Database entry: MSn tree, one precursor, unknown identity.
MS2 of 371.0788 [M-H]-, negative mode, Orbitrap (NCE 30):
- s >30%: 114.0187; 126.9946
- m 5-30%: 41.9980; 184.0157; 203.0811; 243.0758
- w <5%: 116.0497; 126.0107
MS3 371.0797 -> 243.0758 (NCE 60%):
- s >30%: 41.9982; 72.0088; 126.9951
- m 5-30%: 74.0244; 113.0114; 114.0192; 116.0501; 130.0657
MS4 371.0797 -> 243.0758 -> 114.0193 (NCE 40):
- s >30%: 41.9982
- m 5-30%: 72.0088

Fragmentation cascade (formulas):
C19H16ClN2O4- -(C6H5ClO)-> C13H11N2O3- -(C9H7N)-> C4H4NO3-
What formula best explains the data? C19H17ClN2O4. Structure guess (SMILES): O=C(COc1ccc(Cl)cc1)NC(Cc1c[nH]c2ccccc12)C(=O)O.
